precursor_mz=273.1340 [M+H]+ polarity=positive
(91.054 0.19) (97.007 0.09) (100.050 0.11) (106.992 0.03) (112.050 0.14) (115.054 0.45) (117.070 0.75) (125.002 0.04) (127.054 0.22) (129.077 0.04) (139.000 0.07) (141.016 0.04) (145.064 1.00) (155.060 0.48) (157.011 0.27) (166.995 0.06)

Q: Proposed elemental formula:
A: C14H16N4O2
Q: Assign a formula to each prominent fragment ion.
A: 145.064 C10H9O+, 117.070 C9H9+, 115.054 C9H7+
Q: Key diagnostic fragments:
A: 91.054 = benzyl/tropylium
Q: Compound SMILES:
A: O=C(NCCc1n[nH]c(=O)[nH]1)C1CC1c1ccccc1
Q: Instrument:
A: Orbitrap ID-X
Q: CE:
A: NCE 60
